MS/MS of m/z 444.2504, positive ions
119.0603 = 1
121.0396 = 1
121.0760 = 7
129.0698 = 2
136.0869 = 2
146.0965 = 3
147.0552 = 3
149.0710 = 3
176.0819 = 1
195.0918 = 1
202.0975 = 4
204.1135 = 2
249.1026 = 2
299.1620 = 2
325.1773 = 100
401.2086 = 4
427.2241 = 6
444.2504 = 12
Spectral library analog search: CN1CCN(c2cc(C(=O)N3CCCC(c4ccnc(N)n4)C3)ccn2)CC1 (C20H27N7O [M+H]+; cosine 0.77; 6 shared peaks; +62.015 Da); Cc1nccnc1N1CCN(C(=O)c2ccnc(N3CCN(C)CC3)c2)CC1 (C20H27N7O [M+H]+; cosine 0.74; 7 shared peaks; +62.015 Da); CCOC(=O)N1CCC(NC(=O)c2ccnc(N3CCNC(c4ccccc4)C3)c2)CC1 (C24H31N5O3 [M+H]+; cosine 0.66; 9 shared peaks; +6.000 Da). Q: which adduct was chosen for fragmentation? [M+H]+. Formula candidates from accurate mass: C25H29N7O (-0.5 ppm), C17H33N9O3S (+0.9 ppm), C23H38ClNO5 (-1.6 ppm), C19H39F2N3O2S2 (-4.6 ppm), C17H36ClF2N7S (+4.9 ppm); 46 CHNOPSFCl formulas within 5 ppm. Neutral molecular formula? C25H29N7O. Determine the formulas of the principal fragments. 427.2241 C25H27N6O+; 401.2086 C23H25N6O+; 325.1773 C17H21N6O+; 202.0975 C11H12N3O+; 121.0760 C7H9N2+. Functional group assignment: amide, secondary amine, benzene ring, pyridine, piperazine, pyrimidine. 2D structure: O=C(c1ccnc(N2CCNC(c3ccccc3)C2)c1)N1CCCN(c2ncccn2)CC1. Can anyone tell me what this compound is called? 1-[2-(3-PHENYLPIPERAZIN-1-YL)PYRIDINE-4-CARBONYL]-4-(PYRIMIDIN-2-YL)-1,4-DIAZEPANE. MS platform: Orbitrap ID-X. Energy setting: 45% (normalized).
